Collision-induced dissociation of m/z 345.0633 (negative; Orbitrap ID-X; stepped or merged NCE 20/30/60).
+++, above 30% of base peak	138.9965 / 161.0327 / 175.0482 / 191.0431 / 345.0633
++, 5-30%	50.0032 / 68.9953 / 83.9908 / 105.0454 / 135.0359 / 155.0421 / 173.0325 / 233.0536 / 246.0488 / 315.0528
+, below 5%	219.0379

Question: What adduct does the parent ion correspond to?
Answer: [M-H]-
Question: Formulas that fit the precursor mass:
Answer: C17H18Cl2F2O (+0.9 ppm), C13H13F3N4O2S (-1.6 ppm), C9H20FN4O3PS2 (+2.1 ppm), C10H14F4N4O3S (-4.9 ppm); 57 CHNOPSFCl formulas within 5 ppm
Question: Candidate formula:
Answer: C13H13F3N4O2S
Question: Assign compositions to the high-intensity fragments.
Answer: 175.0482 C7H6F3N2-, 161.0327 C6H4F3N2-, 138.9965 C5H3N2OS-
Question: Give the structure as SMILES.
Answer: O=C(Cn1nc(C(F)(F)F)c2c1CCOC2)NCc1nccs1
